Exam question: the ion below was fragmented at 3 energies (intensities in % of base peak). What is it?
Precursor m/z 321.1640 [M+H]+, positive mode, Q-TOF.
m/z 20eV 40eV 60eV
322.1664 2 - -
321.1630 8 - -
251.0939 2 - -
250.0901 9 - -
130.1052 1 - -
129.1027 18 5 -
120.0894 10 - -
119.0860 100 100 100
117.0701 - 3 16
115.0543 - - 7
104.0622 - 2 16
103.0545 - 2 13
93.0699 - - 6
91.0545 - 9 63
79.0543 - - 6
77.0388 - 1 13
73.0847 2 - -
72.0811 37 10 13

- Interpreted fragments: 129.1027 C6H13N2O+; 119.0860 C9H11+; 117.0701 C9H9+; 104.0622 C8H8+; 103.0545 C8H7+; 91.0545 C7H7+; 77.0388 C6H5+; 72.0811 C4H10N+
- What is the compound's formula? C17H24N2O2S
- Structure, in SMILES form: C(=O)(CNC(=O)CSCc1cc(C)ccc1C)N1CCCC1
